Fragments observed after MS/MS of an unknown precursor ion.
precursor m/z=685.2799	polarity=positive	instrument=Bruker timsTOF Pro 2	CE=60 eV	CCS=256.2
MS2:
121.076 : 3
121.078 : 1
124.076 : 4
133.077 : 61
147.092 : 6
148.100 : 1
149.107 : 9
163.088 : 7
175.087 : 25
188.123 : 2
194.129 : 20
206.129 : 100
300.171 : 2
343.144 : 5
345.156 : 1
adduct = [2M+H]+
formula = C14H22N4O4S
smiles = O1CC(S(=O)(=O)NCC2CCC(=O)N(C)C2c2cnn(C)c2)C1
name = N-{[(2S,3R)-1-methyl-2-(1-methyl-1H-pyrazol-4-yl)-6-oxopiperidin-3-yl]methyl}oxetane-3-sulfonamide
